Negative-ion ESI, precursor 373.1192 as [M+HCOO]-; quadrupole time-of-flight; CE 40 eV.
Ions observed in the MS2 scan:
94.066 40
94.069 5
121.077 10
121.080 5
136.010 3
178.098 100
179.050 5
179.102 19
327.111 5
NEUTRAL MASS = 328.1205
CANDIDATE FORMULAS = C13H20N4O4S (+1.4 ppm), C9H19F2N6O3P (-4.4 ppm), C19H21O3P (-5.6 ppm), C20H21ClO2 (-6.1 ppm); 59 CHNOPSFCl formulas within 10 ppm
FORMULA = C13H20N4O4S
FRAGMENTS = 178.098 C9H12N3O-; 121.077 C7H9N2-; 94.066 C6H8N-
SMILES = CNC(=O)C1CN(S(=O)(=O)C2COC2)CC1c1cnn(C)c1
